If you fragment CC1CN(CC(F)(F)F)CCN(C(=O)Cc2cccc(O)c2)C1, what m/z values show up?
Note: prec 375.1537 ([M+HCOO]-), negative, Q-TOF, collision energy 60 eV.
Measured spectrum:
107.050:100 133.029:92 106.045:23 89.037:14 213.100:13 196.063:12 184.079:12 269.130:10
